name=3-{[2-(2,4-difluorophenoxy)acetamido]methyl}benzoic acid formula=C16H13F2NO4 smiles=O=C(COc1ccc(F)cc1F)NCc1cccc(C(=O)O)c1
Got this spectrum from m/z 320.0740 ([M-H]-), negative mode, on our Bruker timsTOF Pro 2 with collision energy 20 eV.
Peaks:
166.030 100
300.067 43
320.074 39
256.078 18
228.083 14
129.015 14
214.068 13
226.066 6
262.068 5
218.078 4
200.088 4
138.012 2
Ion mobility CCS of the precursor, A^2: 170.6
